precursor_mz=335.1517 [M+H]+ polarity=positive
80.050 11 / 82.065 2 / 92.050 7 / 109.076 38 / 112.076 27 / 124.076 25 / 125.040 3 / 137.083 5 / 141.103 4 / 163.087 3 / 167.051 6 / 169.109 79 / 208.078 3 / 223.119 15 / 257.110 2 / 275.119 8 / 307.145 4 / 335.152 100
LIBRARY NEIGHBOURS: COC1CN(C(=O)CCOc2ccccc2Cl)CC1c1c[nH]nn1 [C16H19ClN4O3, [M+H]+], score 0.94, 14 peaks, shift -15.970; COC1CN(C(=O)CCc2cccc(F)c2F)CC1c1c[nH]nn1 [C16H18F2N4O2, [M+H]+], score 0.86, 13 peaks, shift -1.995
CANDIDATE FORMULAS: C16H19FN4O3 (+0.9 ppm), C17H28Cl2O2 (-6.6 ppm), C16H19F5N2 (-7.2 ppm); 55 CHNOPSFCl formulas within 10 ppm
FORMULA: C16H19FN4O3
FRAGMENTS: 223.119 C10H15N4O2+; 124.076 C7H10NO+; 112.076 C6H10NO+
SMILES: C1(OC)CN(C(=O)CCOc2ccccc2F)CC1c1c[nH]nn1
NAME: 3-(2-fluorophenoxy)-1-[(3S,4S)-3-methoxy-4-(1H-1,2,3-triazol-4-yl)pyrrolidin-1-yl]propan-1-one
INSTRUMENT: Bruker timsTOF Pro 2
COLLISION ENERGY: 20 eV
CCS: 177.1
